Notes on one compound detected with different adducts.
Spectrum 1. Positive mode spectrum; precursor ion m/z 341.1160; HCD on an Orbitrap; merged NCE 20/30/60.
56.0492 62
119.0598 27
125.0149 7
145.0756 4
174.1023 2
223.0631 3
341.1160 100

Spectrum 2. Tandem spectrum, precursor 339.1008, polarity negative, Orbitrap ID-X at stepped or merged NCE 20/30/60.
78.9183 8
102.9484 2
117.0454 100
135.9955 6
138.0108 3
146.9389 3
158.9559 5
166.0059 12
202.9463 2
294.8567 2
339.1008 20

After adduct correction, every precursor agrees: 340.1087 from 341.1160 as [M+H]+; 340.1081 from 339.1008 as [M-H]-.
Elemental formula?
C18H17ClN4O
Note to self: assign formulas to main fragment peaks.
from the [M-H]- precursor, 166.0059 C8H5ClNO-, 117.0454 C7H5N2-
Annotation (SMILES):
O=C(NCc1ccc(Cl)cc1)N1CC(n2cnc3ccccc32)C1
